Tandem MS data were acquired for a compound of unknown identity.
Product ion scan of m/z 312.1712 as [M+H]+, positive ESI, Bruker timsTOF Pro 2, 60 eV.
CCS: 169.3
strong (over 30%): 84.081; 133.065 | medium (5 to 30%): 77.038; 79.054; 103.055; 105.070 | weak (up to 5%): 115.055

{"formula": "C18H21N3O2", "smiles": "C1CC(n2cccn2)CN(C(=O)Cc2ccc3c(c2)CCO3)C1"}
